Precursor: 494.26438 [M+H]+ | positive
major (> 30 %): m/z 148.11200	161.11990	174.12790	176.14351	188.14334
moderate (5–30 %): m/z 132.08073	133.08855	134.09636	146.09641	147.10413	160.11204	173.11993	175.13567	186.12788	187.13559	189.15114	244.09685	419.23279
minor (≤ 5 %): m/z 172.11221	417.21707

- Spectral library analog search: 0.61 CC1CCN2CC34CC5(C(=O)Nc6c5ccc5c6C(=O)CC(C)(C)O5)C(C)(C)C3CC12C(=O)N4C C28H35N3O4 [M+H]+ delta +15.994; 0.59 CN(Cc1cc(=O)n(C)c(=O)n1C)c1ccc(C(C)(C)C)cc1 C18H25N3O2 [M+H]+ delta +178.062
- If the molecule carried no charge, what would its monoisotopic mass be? 493.2577
- Formulas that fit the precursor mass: C19H41ClFN3O8 (+1.0 ppm), C16H42Cl2N9O2P (-1.0 ppm), C28H35N3O5 (-1.2 ppm), C24H31F4N7 (-1.2 ppm), C21H32F5N7O (-3.5 ppm); 83 CHNOPSFCl formulas within 5 ppm
- Which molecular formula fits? C28H35N3O5
- Which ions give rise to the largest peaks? 419.23279 C26H31N2O3+, 188.14334 C13H18N+, 176.14351 C12H18N+, 174.12790 C12H16N+, 148.11200 C10H14N+
- Total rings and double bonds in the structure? 13
- Present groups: lactam, alcohol, tertiary amine, benzene ring, piperidine, piperazine, pyrrolidine
- Name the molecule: Paraherquamide
- Structure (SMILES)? CN1C(=O)C23CC4C1(CN2CCC3(C)O)CC1(C(=O)Nc2c1ccc1c2OC=CC(C)(C)O1)C4(C)C
- Anyone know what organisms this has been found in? Penicillium simplicissimum, Penicillium paraherquei and others
- Which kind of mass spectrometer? Orbitrap ID-X
- CE: NCE 60%
